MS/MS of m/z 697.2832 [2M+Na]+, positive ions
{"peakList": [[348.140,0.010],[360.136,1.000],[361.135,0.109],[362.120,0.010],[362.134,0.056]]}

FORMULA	C16H23N3O3S
INSTRUMENT	Bruker timsTOF Pro 2
COLLISION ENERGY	20 eV
CCS	258.4
